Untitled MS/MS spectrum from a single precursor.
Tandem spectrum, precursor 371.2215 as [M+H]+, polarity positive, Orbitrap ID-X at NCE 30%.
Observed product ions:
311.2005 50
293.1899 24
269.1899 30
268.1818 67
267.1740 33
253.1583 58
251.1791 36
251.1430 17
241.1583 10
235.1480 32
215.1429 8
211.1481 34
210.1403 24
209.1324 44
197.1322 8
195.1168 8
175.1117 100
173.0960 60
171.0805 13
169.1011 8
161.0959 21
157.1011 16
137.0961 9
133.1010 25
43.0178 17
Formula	C23H30O4
Name	Nomegestrol acetate
Smiles	CC(=O)OC1(C(C)=O)CCC2C3C=C(C)C4=CC(=O)CCC4C3CCC21C
